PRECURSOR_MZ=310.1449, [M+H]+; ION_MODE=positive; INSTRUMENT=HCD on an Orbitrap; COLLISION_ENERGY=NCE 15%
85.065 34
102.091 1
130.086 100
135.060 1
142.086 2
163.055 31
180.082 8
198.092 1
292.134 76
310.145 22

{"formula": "C16H20FNO4", "fragments": "292.134 C16H19FNO3+, 130.086 C6H12NO2+, 85.065 C5H9O+", "smiles": "O=C(O)C(CNC(=O)C1CCCCO1)Cc1cccc(F)c1"}
